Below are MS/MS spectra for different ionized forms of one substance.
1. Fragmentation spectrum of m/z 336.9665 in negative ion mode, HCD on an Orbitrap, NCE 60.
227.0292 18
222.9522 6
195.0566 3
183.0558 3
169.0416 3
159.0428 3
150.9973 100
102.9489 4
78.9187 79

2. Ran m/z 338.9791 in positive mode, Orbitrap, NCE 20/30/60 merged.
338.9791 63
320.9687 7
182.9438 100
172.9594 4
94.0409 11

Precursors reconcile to 337.9738 from 336.9665 as [M-H]-, 337.9718 from 338.9791 as [M+H]+.
Q: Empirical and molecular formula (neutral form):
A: C13H11BrN2O2S
Q: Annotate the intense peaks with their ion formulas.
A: from the [M+H]+ precursor, 320.9687 C13H10BrN2OS+, 182.9438 C7H4BrO+
Q: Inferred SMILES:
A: O=C(Nc1nc2c(s1)COCC2)c1ccccc1Br
